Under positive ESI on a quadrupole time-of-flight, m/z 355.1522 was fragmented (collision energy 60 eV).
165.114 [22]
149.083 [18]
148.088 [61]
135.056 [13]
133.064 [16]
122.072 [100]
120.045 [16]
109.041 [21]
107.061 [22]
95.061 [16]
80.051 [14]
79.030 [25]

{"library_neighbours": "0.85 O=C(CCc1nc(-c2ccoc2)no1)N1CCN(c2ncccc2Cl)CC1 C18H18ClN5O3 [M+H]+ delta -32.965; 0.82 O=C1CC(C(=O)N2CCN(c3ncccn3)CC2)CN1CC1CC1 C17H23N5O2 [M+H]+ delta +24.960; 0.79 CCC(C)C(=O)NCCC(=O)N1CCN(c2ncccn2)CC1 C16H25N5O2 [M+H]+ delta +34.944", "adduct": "[M+H]+", "candidate_formulas": "C19H21F3O3 (+1.8 ppm), C17H18N6O3 (+2.5 ppm), C10H23FN8OS2 (+8.2 ppm); 71 CHNOPSFCl formulas within 10 ppm", "formula": "C17H18N6O3", "precursor_ion": "C17H19N6O3+", "fragments": "165.114 C8H13N4+; 149.083 C7H9N4+; 148.088 C8H10N3+; 122.072 C6H8N3+; 109.041 C5H5N2O+; 107.061 C6H7N2+; 95.061 C5H7N2+; 79.030 C4H3N2+", "name": "3-[3-(furan-3-yl)-1,2,4-oxadiazol-5-yl]-1-[4-(pyrazin-2-yl)piperazin-1-yl]propan-1-one", "smiles": "O=C(CCc1nc(-c2ccoc2)no1)N1CCN(c2cnccn2)CC1"}
